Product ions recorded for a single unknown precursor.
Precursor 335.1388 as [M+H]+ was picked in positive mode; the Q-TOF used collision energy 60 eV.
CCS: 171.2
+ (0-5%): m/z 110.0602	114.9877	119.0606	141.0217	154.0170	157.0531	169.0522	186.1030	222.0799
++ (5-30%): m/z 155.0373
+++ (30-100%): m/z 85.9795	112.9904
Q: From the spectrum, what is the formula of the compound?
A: C15H19ClN6O
Q: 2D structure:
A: CC(C)c1ncc(Cl)c(C(=O)N2CCCC2Cn2ccnn2)n1
Q: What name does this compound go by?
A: 5-chloro-2-(propan-2-yl)-4-[(2S)-2-[(1H-1,2,3-triazol-1-yl)methyl]pyrrolidine-1-carbonyl]pyrimidine
